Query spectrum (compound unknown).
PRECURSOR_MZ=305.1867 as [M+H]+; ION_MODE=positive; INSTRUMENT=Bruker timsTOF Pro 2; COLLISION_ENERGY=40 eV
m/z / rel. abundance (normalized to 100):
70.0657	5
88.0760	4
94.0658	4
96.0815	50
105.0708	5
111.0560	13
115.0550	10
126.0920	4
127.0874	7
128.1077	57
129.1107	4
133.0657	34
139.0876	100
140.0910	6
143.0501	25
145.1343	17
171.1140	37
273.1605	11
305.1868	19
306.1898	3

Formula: C17H24N2O3
Smiles: COCCN1CCC(NC(=O)C2(O)Cc3ccccc3C2)C1
